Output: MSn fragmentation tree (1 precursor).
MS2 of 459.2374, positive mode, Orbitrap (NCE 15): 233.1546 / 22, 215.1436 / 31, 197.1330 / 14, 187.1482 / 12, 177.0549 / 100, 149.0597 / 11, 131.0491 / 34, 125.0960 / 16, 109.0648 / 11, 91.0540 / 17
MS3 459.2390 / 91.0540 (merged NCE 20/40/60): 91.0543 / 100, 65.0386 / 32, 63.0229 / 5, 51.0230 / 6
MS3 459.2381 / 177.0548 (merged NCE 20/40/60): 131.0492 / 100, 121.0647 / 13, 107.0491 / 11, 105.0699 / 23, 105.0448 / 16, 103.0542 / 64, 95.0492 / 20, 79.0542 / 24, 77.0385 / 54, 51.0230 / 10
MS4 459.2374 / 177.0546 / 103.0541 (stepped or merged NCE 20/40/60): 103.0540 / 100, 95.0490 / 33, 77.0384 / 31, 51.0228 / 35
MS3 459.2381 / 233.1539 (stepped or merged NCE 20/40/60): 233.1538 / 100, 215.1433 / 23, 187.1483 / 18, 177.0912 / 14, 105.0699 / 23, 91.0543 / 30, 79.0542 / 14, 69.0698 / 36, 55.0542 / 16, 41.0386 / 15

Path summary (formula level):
C26H35O7+, minus C19H28O7 gives C7H7+
C26H35O7+, minus C16H26O4 gives C10H9O3+, minus C2H2O3 gives C8H7+
C26H35O7+, minus C11H14O5 gives C15H21O2+
Adduct: [M+H]+
Formula: C26H34O7
Class: Fatty acids and conjugates
Smiles: C(C)(C)=CCC1OC1(C)C1C(OC)C(OC(=O)C=CC=CC=CC=CC(=O)O)CCC12CO2
Name: fumagillin
Main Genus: Aspergillus
